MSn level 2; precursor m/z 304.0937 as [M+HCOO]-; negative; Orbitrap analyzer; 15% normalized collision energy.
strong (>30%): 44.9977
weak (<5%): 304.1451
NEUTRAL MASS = 259.0957
CANDIDATE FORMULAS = C13H13N3O3 (-0.7 ppm), C8H14ClN7O (+2.6 ppm), C8H13F4N3O2 (+4.3 ppm), C7H19Cl2N5O (-4.5 ppm); 10 CHNOPSFCl formulas within 5 ppm
FORMULA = C13H13N3O3
SMILES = Cc1nnc(-c2cccc(C(=O)N3CC(O)C3)c2)o1
